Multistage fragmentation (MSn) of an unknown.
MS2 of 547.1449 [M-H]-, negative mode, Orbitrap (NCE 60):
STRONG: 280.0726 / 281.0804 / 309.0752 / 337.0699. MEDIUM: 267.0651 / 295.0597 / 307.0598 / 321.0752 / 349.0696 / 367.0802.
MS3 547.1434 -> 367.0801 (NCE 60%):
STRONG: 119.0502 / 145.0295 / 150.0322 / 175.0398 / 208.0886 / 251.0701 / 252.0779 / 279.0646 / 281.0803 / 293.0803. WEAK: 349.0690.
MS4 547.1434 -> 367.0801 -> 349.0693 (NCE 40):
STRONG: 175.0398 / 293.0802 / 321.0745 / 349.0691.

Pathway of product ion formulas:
C26H27O13- -(C6H12O6)-> C20H15O7- -(H2O)-> C20H13O6-
Formula: C26H28O13
Class: Phenylpropanoids and polyketides > Flavonoids > Flavonoid glycosides
Name: Chrysin 6-C-glucoside 8-C-arabinoside
Smiles: O=c1cc(-c2ccccc2)oc2c(C3OCC(O)C(O)C3O)c(O)c(C3OC(CO)C(O)C(O)C3O)c(O)c12
Main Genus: Scutellaria
